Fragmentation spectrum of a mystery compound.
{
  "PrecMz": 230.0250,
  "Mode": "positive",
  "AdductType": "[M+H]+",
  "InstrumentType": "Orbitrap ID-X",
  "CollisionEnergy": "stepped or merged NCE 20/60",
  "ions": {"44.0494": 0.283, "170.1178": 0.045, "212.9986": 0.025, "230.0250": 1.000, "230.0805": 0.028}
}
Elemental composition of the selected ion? C9H10Cl2N3+. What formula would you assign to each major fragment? 44.0494 C2H6N+. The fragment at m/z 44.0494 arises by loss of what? C7H4Cl2N2. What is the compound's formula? C9H9Cl2N3. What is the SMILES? Clc1cccc(Cl)c1NC1=NCCN1. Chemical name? clonidine.
